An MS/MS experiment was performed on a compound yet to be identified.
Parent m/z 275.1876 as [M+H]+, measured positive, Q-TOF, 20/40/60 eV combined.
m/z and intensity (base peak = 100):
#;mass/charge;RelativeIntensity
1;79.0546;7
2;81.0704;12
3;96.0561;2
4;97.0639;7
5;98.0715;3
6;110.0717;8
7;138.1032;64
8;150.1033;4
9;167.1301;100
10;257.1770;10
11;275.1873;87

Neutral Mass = 274.1794
Precursor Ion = C15H23N4O+
Fragments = 167.1301 C8H15N4+, 138.1032 C7H12N3+, 81.0704 C6H9+
Formula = C15H22N4O
Rdbe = 7
Groups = amide, piperidine
Smiles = Cn1cnnc1C1CCCN(C(=O)C2CC=CCC2)C1
